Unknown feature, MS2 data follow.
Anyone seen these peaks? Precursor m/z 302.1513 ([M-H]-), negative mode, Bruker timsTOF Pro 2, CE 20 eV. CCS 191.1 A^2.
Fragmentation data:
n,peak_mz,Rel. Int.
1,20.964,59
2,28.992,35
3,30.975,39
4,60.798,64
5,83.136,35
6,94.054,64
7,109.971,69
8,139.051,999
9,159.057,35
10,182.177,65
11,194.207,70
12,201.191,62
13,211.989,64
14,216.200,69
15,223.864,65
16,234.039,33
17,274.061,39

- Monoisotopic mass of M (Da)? 303.1583
- Write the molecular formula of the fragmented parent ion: C16H20N3O3-
- Write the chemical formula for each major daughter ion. 159.057 C9H7N2O-; 139.051 C6H7N2O2-; 94.054 C5H6N2-
- Which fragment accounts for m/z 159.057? C9H7N2O-
- Which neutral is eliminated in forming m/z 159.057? C7H13NO2
- Formula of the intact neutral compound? C16H21N3O3
- Compute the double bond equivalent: 8
- Groups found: amide; benzene ring; pyrrolidine
- Proposed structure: CC(C)c1ccc(C(=O)N2CC(C(N)=O)C(C(N)=O)C2)cc1
